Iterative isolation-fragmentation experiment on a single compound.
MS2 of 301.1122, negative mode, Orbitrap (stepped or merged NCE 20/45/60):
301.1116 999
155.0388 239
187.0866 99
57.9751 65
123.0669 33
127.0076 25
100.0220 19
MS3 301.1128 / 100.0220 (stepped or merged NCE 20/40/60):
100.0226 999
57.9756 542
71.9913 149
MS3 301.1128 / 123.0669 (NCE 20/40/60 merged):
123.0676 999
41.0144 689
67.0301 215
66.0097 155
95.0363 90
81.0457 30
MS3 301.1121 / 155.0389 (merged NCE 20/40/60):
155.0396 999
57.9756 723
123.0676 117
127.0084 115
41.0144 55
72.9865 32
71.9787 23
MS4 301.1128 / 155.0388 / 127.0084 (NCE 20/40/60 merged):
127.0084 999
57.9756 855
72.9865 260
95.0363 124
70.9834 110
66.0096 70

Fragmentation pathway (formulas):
C15H17N4OS-, minus C10H10OS gives C5H7N4-
C15H17N4OS-, minus C10H10O gives C5H7N4S-, minus C2H4 gives C3H3N4S-
Q: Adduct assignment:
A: [M-H]-
Q: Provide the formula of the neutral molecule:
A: C15H18N4OS
Q: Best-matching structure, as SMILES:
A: CCC(C(=O)Nc1nnc2n1CCCS2)c1ccccc1
Q: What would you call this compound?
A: 2-phenyl-N-{5H,6H,7H-[1,2,4]triazolo[3,4-b][1,3]thiazin-3-yl}butanamide
